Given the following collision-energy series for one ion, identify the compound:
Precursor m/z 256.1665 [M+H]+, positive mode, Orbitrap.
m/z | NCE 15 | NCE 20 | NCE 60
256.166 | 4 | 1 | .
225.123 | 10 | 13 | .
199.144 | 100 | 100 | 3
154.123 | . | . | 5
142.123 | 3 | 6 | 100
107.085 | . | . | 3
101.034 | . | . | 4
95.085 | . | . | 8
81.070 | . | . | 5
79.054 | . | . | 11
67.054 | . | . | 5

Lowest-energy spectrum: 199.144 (C10H19N2O2+) on top. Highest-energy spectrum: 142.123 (C8H16NO+) on top.
Assign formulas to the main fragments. 225.123 C11H17N2O3+, 199.144 C10H19N2O2+, 142.123 C8H16NO+, 79.054 C6H7+
Formula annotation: C12H21N3O3
Proposed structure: CNC(=O)NCC(=O)N1CCC2(CCOCC2)C1
